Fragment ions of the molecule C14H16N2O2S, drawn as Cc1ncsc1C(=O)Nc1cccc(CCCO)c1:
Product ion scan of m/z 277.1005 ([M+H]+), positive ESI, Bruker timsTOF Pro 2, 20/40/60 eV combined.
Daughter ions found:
Product m/z	INTENSITY	Annotation
73.0108	32
100.0222	100	C4H6NS+
126.0015	97	C5H4NOS+
132.0450	45	C8H6NO+
160.0762	18	C10H10NO+
190.0324	17
259.0901	91	C14H15N2OS+
277.1006	93	C14H17N2O2S+
Ion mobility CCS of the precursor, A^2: 158.4
